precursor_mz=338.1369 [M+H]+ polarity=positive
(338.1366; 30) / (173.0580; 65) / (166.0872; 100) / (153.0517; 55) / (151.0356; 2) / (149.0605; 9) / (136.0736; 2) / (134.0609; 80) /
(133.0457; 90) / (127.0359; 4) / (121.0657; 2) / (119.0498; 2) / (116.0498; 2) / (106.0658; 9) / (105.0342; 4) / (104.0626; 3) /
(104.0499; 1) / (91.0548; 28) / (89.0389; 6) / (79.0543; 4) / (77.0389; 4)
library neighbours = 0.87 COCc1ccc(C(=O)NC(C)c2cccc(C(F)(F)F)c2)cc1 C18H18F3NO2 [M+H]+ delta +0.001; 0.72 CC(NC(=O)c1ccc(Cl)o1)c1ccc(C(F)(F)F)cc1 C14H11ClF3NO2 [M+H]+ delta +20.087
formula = C18H18F3NO2
name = 3-(methoxymethyl)-N-[(1R)-1-[4-(trifluoromethyl)phenyl]ethyl]benzamide
smiles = COCc1cccc(C(=O)NC(C)c2ccc(C(F)(F)F)cc2)c1
instrument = Bruker timsTOF Pro 2
collision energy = stepped 20/40/60 eV
ccs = 182.8
